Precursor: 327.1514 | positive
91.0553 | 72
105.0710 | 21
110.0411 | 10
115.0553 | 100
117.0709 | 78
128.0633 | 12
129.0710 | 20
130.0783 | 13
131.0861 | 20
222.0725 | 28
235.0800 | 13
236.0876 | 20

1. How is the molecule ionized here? [M+H]+
2. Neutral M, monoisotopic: 326.1431
3. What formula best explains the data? C19H19FN2O2
4. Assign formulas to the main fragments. 236.0876 C16H11FN+, 235.0800 C16H10FN+, 222.0725 C15H9FN+, 110.0411 C6H5FN+
5. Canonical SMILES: Cc1ccccc1C1(C(=O)Nc2ccc(F)c(C(N)=O)c2)CCC1
6. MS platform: Bruker timsTOF Pro 2
7. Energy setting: 60 eV
